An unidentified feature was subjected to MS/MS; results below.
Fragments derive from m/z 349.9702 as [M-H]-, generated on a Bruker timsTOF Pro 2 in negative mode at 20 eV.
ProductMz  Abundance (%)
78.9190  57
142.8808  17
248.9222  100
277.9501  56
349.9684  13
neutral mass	350.9776
precursor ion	C11H13BrNO5S-
fragments	277.9501 C8H9BrNO3S-, 248.9222 C7H6BrO3S-, 78.9190 Br-
diagnostic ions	78.9190 = bromide
formula	C11H14BrNO5S
rdbe	5
groups	carboxylic acid, methoxy, sulfonamide, benzene ring, aryl bromide
smiles	OC(=O)C(C)N(C)S(=O)(=O)c1ccc(OC)cc1Br
